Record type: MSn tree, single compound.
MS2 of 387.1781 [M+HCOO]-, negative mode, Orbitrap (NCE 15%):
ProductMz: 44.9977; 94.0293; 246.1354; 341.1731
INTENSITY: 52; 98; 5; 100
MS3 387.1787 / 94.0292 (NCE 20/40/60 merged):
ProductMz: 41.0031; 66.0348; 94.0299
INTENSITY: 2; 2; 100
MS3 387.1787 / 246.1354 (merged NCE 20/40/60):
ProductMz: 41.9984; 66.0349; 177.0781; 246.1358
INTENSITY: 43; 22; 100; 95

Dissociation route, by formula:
C18H23N6O4-, minus C13H19N5O3 gives C5H4NO-
C18H23N6O4-, minus C6H7NO3 gives C12H16N5O-
{"formula": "C17H22N6O2", "smiles": "Cc1nc2n(n1)CC(NC(=O)N1CCC(Oc3ccncc3)C1)CC2"}
